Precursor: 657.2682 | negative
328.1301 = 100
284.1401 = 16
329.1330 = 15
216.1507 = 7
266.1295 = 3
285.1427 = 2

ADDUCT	[2M-H]-
FORMULA	C17H19N3O4
FRAGMENTS	328.1301 C17H18N3O4-, 284.1401 C16H18N3O2-
SMILES	O=C(O)CCC1CCCN(C(=O)c2cnc3ccccn3c2=O)C1
INSTRUMENT	Bruker timsTOF Pro 2
COLLISION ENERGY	stepped 20/40/60 eV
CCS	238.4
